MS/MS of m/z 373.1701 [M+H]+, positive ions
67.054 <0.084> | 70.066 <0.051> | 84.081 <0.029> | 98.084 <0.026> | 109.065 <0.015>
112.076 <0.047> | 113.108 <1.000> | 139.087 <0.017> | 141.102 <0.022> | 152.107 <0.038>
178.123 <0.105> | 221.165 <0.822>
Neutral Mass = 372.1620
Candidate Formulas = C15H27ClF2N2O4 (+0.2 ppm), C16H22F6N2O (-2.2 ppm), C19H24N4O2S (+2.2 ppm), C24H24N2S (-8.6 ppm); 83 CHNOPSFCl formulas within 10 ppm
Formula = C19H24N4O2S
Fragments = 221.165 C13H21N2O+; 178.123 C11H16NO+; 113.108 C6H13N2+
Groups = amide, tertiary amine, piperazine, thiophene
Smiles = CC(c1nc(-c2cccs2)no1)N1CCN(C(=O)CC2C=CCC2)CC1
Name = 2-(cyclopent-2-en-1-yl)-1-(4-{1-[3-(thiophen-2-yl)-1,2,4-oxadiazol-5-yl]ethyl}piperazin-1-yl)ethan-1-one
Instrument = Bruker timsTOF Pro 2
Collision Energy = 40 eV
Ccs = 191.7
